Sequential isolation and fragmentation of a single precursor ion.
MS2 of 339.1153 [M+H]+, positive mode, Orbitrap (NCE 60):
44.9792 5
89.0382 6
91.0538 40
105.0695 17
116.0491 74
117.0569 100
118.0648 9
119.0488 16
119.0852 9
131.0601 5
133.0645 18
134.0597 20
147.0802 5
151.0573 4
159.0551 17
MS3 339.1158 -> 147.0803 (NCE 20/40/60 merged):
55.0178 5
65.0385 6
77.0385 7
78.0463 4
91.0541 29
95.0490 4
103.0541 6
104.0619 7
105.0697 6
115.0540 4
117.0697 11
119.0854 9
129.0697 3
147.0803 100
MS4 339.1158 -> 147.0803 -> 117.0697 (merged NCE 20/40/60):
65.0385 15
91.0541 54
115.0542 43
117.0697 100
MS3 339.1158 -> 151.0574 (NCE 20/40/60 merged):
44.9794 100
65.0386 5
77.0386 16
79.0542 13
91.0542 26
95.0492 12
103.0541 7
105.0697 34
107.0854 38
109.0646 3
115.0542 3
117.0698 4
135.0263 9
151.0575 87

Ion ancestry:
C19H19N2O2S+ -(C9H8N2OS)-> C10H11O+ -(CH2O)-> C9H9+
C19H19N2O2S+ -(C10H8N2O2)-> C9H11S+
{"formula": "C19H18N2O2S", "smiles": "Cc1ccc(C)c(C(=O)CSc2nnc(-c3ccccc3C)o2)c1"}
